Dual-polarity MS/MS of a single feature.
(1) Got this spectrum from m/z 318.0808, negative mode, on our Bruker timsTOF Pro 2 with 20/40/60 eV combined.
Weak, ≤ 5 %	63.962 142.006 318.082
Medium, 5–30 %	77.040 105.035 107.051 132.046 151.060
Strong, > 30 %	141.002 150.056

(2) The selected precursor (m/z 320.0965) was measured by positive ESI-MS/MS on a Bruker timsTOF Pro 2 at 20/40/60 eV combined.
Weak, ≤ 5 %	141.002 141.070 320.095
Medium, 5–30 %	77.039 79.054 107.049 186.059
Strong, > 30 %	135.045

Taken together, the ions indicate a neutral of 319.0881 from 318.0808 as [M-H]-, 319.0892 from 320.0965 as [M+H]+.
formula	C16H17NO4S
fragments	from the [M+H]+ precursor, 186.059 C8H12NO2S+; 135.045 C8H7O2+; 107.049 C7H7O+; 79.054 C6H7+; 77.039 C6H5+
name	N-[2-(benzenesulfonyl)ethyl]-2-hydroxy-4-methylbenzamide
smiles	Cc1ccc(C(=O)NCCS(=O)(=O)c2ccccc2)c(O)c1
